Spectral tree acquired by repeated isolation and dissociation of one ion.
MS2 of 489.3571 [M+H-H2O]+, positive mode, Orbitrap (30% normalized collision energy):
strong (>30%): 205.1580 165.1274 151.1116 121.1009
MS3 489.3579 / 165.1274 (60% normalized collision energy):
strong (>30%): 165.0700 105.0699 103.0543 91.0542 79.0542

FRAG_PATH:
C30H49O5+, minus C19H32O4 gives C11H17O+
FORMULA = C30H50O6
CLASS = Triterpenoids
SMILES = C1CC2C3(C)CCC(=O)C(C)(C)C3CCC2(C)C2(C)CC3OC(C(O)C(C)(C)O)CC(C)C3(O)C12O
